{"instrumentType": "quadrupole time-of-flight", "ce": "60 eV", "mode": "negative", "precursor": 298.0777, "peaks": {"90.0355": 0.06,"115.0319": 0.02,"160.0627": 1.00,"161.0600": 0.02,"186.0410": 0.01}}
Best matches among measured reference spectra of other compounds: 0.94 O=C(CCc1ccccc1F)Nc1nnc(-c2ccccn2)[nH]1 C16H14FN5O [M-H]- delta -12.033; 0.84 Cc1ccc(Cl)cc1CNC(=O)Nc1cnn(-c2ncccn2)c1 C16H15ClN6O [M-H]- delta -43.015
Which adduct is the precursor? [M-H]-
MolecularFormula: C14H13N5OS
How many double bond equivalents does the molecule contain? 11
Assigned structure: O=C(CCc1ccsc1)Nc1nnc(-c2ccccn2)[nH]1
State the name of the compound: N-[5-(pyridin-2-yl)-4H-1,2,4-triazol-3-yl]-3-(thiophen-3-yl)propanamide
